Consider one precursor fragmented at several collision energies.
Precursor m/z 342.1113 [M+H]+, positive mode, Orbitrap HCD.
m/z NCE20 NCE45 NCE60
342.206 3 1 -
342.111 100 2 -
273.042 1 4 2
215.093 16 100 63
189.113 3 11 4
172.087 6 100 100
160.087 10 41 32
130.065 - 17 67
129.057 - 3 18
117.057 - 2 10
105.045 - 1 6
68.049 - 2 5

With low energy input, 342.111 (C17H17ClN5O+) is the prominent product ion; with high energy input, 172.087 (C10H10N3+) is.
FRAGMENTS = 215.093 C11H11N4O+, 189.113 C10H13N4+, 172.087 C10H10N3+, 160.087 C9H10N3+
FORMULA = C17H16ClN5O
SMILES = Cn1nc(-c2ccccn2)cc1CNC(=O)Nc1ccccc1Cl
